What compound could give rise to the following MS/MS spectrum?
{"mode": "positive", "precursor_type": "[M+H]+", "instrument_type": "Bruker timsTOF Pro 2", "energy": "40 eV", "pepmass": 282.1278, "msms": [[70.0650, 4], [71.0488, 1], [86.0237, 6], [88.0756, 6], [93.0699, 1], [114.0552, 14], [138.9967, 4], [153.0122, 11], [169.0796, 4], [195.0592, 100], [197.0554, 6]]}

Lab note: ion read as [M+H]+, so M = 282.1278 - 1.0073 = 281.1205 Da.
There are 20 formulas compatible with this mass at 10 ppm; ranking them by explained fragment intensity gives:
C13H19N3O2S +2.6 ppm, 96%
C11H21FNO4P +4.6 ppm, 96%
C12H21ClFNO3 +4.0 ppm, 95%
C10H17F2N3O4 +6.4 ppm, 86%
Equal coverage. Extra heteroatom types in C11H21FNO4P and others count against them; C13H19N3O2S stands (+2.6 ppm, RDBE 6).
Top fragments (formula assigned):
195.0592 C9H11N2OS+, loss of C4H9NO
169.0796 C8H13N2S+, loss of C5H7NO2
153.0122 C6H5N2OS+, loss of C7H15NO
138.9967 C5H3N2OS+, loss of C8H17NO
114.0552 C5H8NO2+, loss of C8H12N2S
88.0756 C4H10NO+, loss of C9H10N2OS
86.0237 C3H4NO2+, loss of C10H16N2S
Substructure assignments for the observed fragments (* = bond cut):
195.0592 *C(=O)Nc1nc2c(s1)CC(C)CC2
169.0796 *Nc1nc2c(s1)CC(C)CC2
114.0552 *C(=O)N1CCC(O)C1
88.0756 *N1CCC(O)C1
Our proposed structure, C1c2sc(NC(=O)N3CCC(O)C3)nc2CCC1C, matches the formula C13H19N3O2S.
